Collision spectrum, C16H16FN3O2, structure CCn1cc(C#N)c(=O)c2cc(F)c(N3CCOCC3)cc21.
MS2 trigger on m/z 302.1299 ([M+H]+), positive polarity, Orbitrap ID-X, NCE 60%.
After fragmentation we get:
strong (>30%): 215.049 274.099 230.073 302.130
medium (5-30%): 210.066 214.041 272.083
